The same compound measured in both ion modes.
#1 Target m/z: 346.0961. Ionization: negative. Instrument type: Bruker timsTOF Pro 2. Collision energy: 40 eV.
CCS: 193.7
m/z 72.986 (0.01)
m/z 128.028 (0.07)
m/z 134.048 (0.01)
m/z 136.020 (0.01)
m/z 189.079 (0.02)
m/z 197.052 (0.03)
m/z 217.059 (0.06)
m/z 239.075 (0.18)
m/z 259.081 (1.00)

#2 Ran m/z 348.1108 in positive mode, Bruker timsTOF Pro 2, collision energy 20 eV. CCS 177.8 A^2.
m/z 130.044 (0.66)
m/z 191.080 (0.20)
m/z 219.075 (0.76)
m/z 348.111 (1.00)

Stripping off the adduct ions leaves 347.1034 from 346.0961 as [M-H]-; 347.1035 from 348.1108 as [M+H]+.
Formula	C13H16F3N5OS
Fragments	from the [M-H]- precursor, 217.059 C9H8F3N2O-, 128.028 C4H6N3S-
Smiles	CCc1nnc(NC(=O)Cc2c(C)nn(CC(F)(F)F)c2C)s1
